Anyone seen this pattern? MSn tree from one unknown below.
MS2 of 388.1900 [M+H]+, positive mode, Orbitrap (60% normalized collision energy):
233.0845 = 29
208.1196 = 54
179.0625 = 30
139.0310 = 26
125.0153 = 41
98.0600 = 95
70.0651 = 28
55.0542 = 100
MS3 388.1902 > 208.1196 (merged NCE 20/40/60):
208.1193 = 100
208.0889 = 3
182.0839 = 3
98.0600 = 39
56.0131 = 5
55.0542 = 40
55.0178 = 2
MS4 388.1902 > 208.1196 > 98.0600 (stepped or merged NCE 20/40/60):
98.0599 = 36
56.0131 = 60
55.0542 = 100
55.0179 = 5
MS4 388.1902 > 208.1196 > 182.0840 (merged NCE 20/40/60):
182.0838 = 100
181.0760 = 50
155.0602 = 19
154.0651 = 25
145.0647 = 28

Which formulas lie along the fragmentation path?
C20H27ClN5O+ -(C11H13Cl)-> C9H14N5O+ -(C4H6N4)-> C5H8NO+
Q: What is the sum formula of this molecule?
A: C20H26ClN5O
Q: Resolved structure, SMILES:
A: CC1(c2cccc(Cl)c2)CCN(c2nnc(C(=O)N3CCCC3)n2C)CC1
